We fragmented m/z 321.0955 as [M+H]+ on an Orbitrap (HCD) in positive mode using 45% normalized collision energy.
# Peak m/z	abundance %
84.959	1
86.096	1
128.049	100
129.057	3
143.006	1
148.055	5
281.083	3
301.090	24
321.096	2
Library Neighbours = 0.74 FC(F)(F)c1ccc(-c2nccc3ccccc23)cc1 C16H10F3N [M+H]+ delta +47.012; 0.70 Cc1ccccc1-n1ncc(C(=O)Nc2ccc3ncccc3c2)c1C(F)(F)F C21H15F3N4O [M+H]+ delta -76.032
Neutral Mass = 320.0885
Formula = C15H11F3N4O
Rdbe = 11
Smiles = Cn1cc(NC(=O)c2ccc3ncccc3c2)c(C(F)(F)F)n1
